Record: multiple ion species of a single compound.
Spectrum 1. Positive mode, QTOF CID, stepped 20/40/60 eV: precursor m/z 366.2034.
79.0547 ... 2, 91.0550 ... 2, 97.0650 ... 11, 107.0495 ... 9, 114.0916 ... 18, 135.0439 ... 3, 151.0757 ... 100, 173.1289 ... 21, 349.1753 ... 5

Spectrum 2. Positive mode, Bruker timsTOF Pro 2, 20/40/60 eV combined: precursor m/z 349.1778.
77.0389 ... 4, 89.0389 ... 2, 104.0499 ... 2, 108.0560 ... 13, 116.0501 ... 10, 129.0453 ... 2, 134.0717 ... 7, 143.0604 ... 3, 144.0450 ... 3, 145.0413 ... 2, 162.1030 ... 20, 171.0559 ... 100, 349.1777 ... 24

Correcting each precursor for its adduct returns 348.1696 from 366.2034 as [M+NH4]+, 348.1705 from 349.1778 as [M+H]+.
{"formula": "C19H20N6O", "fragments": "from the [M+H]+ precursor, 171.0559 C10H7N2O+, 162.1030 C9H12N3+, 134.0717 C7H8N3+, 108.0560 C5H6N3+, 77.0389 C6H5+", "smiles": "O=C(NC1CCN(c2ncccn2)CC1)c1cnn(-c2ccccc2)c1", "name": "1-phenyl-N-[1-(pyrimidin-2-yl)piperidin-4-yl]-1H-pyrazole-4-carboxamide"}
